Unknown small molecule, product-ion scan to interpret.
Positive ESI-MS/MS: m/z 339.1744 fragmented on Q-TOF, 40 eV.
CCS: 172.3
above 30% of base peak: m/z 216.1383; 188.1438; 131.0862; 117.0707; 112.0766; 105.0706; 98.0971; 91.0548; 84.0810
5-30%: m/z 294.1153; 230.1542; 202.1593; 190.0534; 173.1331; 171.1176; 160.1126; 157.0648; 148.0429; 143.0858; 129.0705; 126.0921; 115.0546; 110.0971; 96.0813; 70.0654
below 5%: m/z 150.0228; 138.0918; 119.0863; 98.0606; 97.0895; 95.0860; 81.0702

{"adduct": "[M+H]+", "precursor_ion": "C17H27N2O3S+", "formula": "C17H26N2O3S", "groups": "amide; sulfonamide; benzene ring; piperidine", "smiles": "CN(C)S(=O)(=O)CC(=O)N1CCCCC1CCc1ccccc1"}
